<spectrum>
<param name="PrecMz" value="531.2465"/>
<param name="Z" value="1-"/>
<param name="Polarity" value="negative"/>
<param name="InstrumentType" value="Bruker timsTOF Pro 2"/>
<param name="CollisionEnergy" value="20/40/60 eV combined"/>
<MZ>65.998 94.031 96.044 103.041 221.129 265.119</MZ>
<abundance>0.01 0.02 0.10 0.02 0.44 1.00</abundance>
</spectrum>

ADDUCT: [2M-H]-
FORMULA: C13H18N2O4
PRECURSOR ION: C26H35N4O8-
NAME: 1-(3,5-dimethyl-1,2-oxazole-4-carbonyl)-6-methylpiperidine-3-carboxylic acid
SMILES: Cc1noc(C)c1C(=O)N1CC(C(=O)O)CCC1C
